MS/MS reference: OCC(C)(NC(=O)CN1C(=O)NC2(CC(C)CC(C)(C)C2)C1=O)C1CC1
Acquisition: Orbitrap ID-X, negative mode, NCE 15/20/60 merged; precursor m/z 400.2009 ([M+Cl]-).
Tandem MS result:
mass/charge;rel. int.;Ion
41.998;12;CNO-
169.098;4;C8H13N2O2-
206.118;7;C12H16NO2-
209.129;5;C11H17N2O2-
223.144;2;C12H19N2O2-
364.224;100;C19H30N3O4-
400.202;6;
